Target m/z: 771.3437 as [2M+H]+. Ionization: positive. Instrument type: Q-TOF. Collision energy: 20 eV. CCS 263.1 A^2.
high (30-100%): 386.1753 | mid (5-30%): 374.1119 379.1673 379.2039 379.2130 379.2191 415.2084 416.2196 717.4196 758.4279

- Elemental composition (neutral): C25H23NO3
- Fragment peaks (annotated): 386.1753 C25H24NO3+
- What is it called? 3-({1H,1aH,6H,6aH-cyclopropa[a]inden-1-yl}formamido)-2-[(naphthalen-2-yl)methyl]propanoic acid
- What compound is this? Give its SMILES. O=C(O)C(CNC(=O)C1C2Cc3ccccc3C21)Cc1ccc2ccccc2c1
